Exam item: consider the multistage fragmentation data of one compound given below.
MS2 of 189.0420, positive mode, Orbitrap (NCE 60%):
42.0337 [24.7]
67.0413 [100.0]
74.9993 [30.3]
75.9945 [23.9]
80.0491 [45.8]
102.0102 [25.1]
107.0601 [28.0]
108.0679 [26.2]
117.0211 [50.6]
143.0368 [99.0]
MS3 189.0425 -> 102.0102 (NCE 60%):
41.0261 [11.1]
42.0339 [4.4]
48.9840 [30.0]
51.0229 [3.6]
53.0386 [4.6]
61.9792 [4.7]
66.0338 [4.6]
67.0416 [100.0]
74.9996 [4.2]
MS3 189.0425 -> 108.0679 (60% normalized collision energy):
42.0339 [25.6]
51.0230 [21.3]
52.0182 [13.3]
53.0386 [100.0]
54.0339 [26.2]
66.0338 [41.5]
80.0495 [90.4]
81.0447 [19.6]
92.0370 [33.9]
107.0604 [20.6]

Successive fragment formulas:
C7H10ClN2O2+ -(CH2ClO2)-> C6H8N2+
ADDUCT	[M+H]+
FORMULA	C7H9ClN2O2
SMILES	Cc1c(Cl)cnn1C(C)C(=O)O
